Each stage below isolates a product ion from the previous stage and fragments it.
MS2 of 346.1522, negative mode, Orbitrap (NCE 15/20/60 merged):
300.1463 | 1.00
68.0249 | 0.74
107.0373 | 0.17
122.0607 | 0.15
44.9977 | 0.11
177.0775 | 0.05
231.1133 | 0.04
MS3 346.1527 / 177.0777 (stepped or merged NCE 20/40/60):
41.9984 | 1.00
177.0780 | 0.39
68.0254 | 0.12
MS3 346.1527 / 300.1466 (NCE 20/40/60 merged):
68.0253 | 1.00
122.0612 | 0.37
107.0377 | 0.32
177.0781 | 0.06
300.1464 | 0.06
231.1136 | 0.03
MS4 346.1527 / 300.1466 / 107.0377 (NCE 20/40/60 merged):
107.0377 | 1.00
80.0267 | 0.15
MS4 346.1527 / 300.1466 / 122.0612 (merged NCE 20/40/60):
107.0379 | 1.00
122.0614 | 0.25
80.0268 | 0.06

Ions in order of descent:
C16H20N5O4-, minus C8H11NO3 gives C8H9N4O-
C16H20N5O4-, minus CH2O2 gives C15H18N5O2-, minus C9H13N4O gives C6H5NO-
C16H20N5O4-, minus CH2O2 gives C15H18N5O2-, minus C8H10N4O gives C7H8NO-
Question: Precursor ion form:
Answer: [M+HCOO]-
Question: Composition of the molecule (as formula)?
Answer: C15H19N5O2
Question: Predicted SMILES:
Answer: COc1cccc(NC(=O)N2CCCC2Cn2cncn2)c1
